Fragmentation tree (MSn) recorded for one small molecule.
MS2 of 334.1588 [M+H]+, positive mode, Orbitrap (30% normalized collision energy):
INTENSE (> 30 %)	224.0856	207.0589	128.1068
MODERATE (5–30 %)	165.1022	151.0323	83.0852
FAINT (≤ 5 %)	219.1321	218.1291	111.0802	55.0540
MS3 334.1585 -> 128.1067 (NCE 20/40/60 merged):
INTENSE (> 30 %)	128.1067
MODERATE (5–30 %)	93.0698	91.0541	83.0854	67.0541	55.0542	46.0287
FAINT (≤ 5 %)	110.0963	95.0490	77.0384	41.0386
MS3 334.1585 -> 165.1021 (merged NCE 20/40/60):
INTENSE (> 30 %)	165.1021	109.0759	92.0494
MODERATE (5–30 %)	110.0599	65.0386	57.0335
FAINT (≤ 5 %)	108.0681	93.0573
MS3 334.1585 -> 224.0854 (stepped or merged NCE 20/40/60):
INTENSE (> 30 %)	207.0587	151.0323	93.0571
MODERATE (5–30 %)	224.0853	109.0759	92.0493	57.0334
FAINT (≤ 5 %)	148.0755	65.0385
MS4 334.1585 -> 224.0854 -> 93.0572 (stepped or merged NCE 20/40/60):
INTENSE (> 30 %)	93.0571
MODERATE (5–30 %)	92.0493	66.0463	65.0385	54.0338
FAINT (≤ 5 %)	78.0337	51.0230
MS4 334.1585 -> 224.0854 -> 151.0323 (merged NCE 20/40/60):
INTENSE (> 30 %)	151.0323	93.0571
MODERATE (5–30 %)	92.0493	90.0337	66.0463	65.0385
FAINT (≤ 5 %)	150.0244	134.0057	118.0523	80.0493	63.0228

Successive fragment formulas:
C17H24N3O2S+ -(C10H10N2OS)-> C7H14NO+
C17H24N3O2S+ -(C8H11NOS)-> C9H13N2O+
C17H24N3O2S+ -(C7H10O)-> C10H14N3OS+ -(C4H7N2OS)-> C6H7N+
C17H24N3O2S+ -(C7H10O)-> C10H14N3OS+ -(C3H7NO)-> C7H7N2S+
Molecular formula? C17H23N3O2S. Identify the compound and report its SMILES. CCC(=O)Nc1cccc(NC(=S)NC(=O)C2CCCCC2)c1.
